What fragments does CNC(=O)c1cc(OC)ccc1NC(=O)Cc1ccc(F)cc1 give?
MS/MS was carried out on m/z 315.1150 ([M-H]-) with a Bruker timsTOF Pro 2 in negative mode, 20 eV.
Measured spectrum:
179.0826 100 C9H11N2O2-
164.0591 31 C8H8N2O2-
205.0615 23 C10H9N2O3-
135.0248 20 C8H4FO-
315.1150 15 C17H16FN2O3-
190.0377 8 C9H6N2O3-
297.1042 4 C17H14FN2O2-
109.0450 3 C7H6F-
